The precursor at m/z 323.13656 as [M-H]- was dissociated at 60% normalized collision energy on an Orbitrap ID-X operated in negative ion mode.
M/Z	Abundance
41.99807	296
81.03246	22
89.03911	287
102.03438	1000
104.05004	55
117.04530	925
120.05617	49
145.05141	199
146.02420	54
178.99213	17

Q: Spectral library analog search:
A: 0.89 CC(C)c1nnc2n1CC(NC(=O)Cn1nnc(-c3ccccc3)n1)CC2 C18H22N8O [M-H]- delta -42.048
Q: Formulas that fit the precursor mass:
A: C14H26ClFN2OS (0.0 ppm), C15H16N8O (-2.7 ppm), C17H19F3N2O (-3.4 ppm); 20 CHNOPSFCl formulas within 5 ppm
Q: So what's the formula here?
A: C15H16N8O
Q: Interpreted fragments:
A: 145.05141 C7H5N4-, 120.05617 C6H6N3-, 41.99807 CNO-
Q: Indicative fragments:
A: 41.99807 = cyanate
Q: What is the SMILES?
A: O=C(Cn1nnc(-c2ccccc2)n1)NC1CCc2ncnn2C1
